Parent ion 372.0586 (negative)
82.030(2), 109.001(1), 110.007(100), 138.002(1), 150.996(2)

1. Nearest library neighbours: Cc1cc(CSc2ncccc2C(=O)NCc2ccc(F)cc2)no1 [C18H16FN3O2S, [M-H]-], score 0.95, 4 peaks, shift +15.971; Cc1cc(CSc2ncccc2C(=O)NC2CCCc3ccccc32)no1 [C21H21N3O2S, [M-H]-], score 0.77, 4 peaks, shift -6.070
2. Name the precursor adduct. [M-H]-
3. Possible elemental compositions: C18H16ClN3O2S (+1.9 ppm), C11H10F3N9OS (-6.0 ppm), C12H18Cl2F5NO2 (+6.4 ppm); 146 CHNOPSFCl formulas within 10 ppm
4. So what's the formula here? C18H16ClN3O2S
5. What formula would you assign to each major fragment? 110.007 C5H4NS-
6. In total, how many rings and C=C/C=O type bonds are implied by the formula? 12
7. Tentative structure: Cc1cc(CSc2ncccc2C(=O)NCc2cccc(Cl)c2)no1
8. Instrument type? Bruker timsTOF Pro 2
9. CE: 60 eV
10. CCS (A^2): 191.7
